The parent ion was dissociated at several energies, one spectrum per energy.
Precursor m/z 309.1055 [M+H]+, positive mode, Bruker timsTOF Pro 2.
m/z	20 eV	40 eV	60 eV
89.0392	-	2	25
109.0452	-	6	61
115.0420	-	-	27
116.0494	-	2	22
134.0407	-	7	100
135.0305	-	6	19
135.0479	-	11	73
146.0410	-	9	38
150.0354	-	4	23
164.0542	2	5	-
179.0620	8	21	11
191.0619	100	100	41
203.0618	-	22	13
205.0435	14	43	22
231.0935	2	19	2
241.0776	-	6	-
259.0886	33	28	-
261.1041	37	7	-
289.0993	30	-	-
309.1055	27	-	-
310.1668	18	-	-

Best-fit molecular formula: C15H14F2N2O3. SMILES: c1cccc(-c2coc(NC(=O)C3(F)CCOCC3)n2)c1F.
